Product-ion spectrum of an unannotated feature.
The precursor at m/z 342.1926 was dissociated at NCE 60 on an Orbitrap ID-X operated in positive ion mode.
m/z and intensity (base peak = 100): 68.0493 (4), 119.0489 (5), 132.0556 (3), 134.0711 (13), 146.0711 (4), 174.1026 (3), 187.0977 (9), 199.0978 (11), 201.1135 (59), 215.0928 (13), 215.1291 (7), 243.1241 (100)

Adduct [M+H]+ -> M = 342.1926 - 1.0073 = 341.1853 Da
We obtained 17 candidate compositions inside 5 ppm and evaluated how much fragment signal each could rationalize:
C9H25FN9O2P +0.1 ppm, 89%
C18H23N5O2 +0.4 ppm, 100%
C14H28FNO7 +1.0 ppm, 54%
C10H27N7O4S +2.3 ppm, 84%
C13H24ClN9 +2.9 ppm, 61%
The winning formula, C18H23N5O2, shows a +0.4 ppm deviation and RDBE 10.
Consistent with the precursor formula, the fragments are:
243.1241 C13H15N4O+, loss of C5H9NO
215.0928 C11H11N4O+, loss of C7H13NO
201.1135 C11H13N4+, loss of C7H11NO2
199.0978 C11H11N4+, loss of C7H13NO2
187.0977 C10H11N4+, loss of C8H13NO2
Observed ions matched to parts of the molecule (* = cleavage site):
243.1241 *C1CN(c2nccn3nc(C4CC4)cc23)CCO1
215.0928 *OCCN(*)c1nccn2nc(C3CC3)cc12
Confirmed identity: 4-{2-cyclopropylpyrazolo[1,5-a]pyrazin-4-yl}-2-(pyrrolidine-1-carbonyl)morpholine, C18H23N5O2, O=C(C1CN(c2nccn3nc(C4CC4)cc23)CCO1)N1CCCC1
